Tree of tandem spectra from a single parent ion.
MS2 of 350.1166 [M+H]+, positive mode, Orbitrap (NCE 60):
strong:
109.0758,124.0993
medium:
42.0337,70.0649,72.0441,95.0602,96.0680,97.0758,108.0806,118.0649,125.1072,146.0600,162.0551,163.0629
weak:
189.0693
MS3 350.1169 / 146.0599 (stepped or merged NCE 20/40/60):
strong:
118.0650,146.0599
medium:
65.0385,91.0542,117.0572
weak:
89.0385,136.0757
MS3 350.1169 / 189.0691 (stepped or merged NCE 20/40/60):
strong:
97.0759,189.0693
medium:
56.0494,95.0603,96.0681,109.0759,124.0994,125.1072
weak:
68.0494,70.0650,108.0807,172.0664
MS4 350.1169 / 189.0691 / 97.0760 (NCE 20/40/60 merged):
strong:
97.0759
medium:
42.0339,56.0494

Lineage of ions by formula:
C16H20N3O4S+, minus C7H12N2O3S gives C9H8NO+
C16H20N3O4S+, minus C9H7NO2 gives C7H13N2O2S+, minus C2H4O2S gives C5H9N2+
- Which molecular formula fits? C16H19N3O4S
- SMILES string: CCn1nc(C)c(S(=O)(=O)N2CCc3cc(C(=O)O)ccc32)c1C
